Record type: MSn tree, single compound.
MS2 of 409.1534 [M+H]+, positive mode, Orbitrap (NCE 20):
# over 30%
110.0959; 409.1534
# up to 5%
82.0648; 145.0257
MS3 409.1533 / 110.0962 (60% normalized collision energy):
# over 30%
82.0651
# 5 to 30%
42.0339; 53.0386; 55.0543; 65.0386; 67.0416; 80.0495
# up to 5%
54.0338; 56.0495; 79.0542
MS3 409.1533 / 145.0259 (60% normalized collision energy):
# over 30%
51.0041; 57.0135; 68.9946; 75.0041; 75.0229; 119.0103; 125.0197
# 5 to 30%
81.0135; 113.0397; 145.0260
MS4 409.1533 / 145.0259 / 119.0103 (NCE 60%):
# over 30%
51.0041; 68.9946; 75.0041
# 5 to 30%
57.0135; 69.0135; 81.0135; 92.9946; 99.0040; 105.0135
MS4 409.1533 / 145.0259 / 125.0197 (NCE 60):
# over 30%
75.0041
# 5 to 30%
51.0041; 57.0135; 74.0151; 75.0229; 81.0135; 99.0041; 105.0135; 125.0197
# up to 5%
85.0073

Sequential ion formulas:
C21H21F4N2O2+, minus C14H9F4NO2 gives C7H12N+
C21H21F4N2O2+, minus C14H17FN2O2 gives C7H4F3+, minus C2H2 gives C5H2F3+
C21H21F4N2O2+, minus C14H17FN2O2 gives C7H4F3+, minus FH gives C7H3F2+
Q: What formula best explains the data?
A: C21H20F4N2O2
Q: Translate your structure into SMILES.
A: Fc1c(F)cc(CN(C(=O)OC2CN3CCC2CC3)c2cccc(F)c2)cc1F
Q: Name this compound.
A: Tarafenacin
